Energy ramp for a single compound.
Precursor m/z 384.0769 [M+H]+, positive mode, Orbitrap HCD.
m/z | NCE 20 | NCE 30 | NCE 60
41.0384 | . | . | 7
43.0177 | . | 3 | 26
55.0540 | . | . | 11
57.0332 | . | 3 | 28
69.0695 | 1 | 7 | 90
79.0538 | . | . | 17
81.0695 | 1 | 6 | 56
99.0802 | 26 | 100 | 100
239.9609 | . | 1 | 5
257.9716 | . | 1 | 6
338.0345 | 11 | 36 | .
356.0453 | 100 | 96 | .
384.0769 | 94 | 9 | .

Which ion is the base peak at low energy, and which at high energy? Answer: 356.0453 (C16H16Cl2NO4+) and 99.0802 (C6H11O+), respectively.
{"fragments": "356.0453 C16H16Cl2NO4+; 338.0345 C16H14Cl2NO3+; 99.0802 C6H11O+; 81.0695 C6H9+; 79.0538 C6H7+; 69.0695 C5H9+; 57.0332 C3H5O+; 55.0540 C4H7+", "formula": "C18H19Cl2NO4", "smiles": "CCOC(=O)c1cn(CC2CCOCC2)c2cc(Cl)cc(Cl)c2c1=O"}
